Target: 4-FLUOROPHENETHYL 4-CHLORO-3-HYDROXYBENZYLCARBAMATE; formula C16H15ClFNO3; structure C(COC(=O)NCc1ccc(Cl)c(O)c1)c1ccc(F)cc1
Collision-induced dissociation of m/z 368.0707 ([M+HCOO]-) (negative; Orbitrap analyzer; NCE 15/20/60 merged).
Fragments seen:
m/z 41.9980;5 <CNO-> | 120.0449;17 <C7H6NO-> | 121.0289;4 | 146.0240;46 <C8H4NO2-> | 156.0215;13 <C7H7ClNO-> | 164.0346;6 <C8H6NO3-> | 182.0006;8 <C8H5ClNO2-> | 200.0110;14 <C8H7ClNO3-> | 322.0642;100 <C16H14ClFNO3->.
